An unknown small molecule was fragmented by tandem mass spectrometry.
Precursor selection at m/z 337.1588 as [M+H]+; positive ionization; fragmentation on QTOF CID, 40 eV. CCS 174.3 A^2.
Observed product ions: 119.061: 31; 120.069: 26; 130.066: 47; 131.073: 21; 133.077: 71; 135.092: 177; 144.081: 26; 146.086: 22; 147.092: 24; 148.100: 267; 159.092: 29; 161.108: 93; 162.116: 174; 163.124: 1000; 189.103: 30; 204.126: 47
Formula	C17H24N2O3S
Rdbe	7
Groups	amide; aniline nitrogen; benzene ring
Smiles	CN1CCCN(C(=O)CS(=O)(=O)C2CCCC2)c2ccccc21
